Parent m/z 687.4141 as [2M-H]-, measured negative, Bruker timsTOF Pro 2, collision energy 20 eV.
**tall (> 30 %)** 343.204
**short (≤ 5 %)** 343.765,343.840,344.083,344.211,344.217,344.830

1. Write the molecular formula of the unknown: C20H28N2O3
